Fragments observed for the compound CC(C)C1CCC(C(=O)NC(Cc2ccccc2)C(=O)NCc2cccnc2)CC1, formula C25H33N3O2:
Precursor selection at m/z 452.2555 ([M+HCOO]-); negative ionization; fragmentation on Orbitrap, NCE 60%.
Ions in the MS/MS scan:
BIG PEAKS (> 30 %): m/z 41.998 [CNO-] 44.998 131.049 168.138 [C10H18NO-] 237.101 [C15H13N2O-]
MID-SIZE PEAKS (5–30 %): m/z 103.029 133.040 [C7H5N2O-] 145.039 [C8H5N2O-] 162.066 [C8H8N3O-]
SMALL PEAKS (≤ 5 %): m/z 105.045 [C6H5N2-] 119.024 132.032 159.055 [C9H7N2O-] 194.096
